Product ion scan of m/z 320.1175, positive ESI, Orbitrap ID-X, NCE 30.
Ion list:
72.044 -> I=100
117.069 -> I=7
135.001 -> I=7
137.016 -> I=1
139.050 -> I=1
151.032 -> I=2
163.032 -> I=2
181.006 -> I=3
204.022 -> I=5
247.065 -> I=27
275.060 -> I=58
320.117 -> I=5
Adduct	[M+H]+
Candidate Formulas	C14H17N5O2S (-0.2 ppm), C14H14F5N3 (-1.8 ppm), C9H18ClN9S (+2.5 ppm), C10H20ClF2N3O4 (-2.6 ppm), C8H23Cl2N7S (-3.3 ppm); 28 CHNOPSFCl formulas within 5 ppm
Formula	C14H17N5O2S
Rdbe	9
Smiles	CN(C)C(=O)N1CCN(C(=O)c2ncnc3ccsc23)CC1
